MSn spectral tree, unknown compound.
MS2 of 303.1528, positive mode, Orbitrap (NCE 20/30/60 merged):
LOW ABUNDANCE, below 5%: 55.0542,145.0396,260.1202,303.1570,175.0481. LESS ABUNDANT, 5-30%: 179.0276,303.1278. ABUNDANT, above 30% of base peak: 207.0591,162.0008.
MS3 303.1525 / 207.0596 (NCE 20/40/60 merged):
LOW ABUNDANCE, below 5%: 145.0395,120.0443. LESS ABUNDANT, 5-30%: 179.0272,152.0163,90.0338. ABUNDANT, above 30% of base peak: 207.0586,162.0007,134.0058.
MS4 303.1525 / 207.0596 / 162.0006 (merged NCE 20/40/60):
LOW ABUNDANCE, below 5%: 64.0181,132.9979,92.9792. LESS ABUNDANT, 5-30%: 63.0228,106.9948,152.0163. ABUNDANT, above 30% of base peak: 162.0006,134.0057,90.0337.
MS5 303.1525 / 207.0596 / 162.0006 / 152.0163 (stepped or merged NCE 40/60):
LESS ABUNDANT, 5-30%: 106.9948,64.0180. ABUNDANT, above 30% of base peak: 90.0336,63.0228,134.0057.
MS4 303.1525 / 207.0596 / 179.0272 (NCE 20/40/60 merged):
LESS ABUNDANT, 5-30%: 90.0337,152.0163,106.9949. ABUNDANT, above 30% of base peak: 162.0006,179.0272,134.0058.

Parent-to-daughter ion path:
C17H23N2OS+, minus C7H12 gives C10H11N2OS+, minus C2H7N gives C8H4NOS+
C17H23N2OS+, minus C7H12 gives C10H11N2OS+, minus C2H4 gives C8H7N2OS+
1. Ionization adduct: [M+H]+
2. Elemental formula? C17H22N2OS
3. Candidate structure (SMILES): CCSc1nc2ccccc2c(=O)n1C1CCC(C)CC1
4. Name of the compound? 2-(ethylsulfanyl)-3-(4-methylcyclohexyl)-3,4-dihydroquinazolin-4-one
